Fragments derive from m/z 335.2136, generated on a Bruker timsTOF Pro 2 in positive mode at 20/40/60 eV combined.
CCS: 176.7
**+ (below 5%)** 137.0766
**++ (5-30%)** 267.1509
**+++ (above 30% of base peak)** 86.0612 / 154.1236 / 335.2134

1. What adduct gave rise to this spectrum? [M+H]+
2. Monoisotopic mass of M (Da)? 334.2057
3. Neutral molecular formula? C19H27FN2O2
4. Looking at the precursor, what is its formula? C19H28FN2O2+
5. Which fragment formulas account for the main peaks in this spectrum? 267.1509 C14H20FN2O2+, 154.1236 C9H16NO+, 137.0766 C9H10F+, 86.0612 C4H8NO+
6. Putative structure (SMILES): C1OCCN(C2CCCC2)C1C(=O)NCCc1ccc(F)cc1C
